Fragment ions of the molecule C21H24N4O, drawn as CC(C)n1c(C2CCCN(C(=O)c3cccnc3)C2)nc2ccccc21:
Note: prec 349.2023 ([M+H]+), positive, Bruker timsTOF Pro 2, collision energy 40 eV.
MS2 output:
185.108	100;
307.156	58;
106.030	28;
349.204	9;
78.035	5;
170.084	5
Ion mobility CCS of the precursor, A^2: 185.8
